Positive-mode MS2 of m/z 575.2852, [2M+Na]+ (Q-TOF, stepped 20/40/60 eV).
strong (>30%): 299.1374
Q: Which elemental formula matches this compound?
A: C15H20N2O3
Q: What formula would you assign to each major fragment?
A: 299.1374 C15H20N2NaO3+
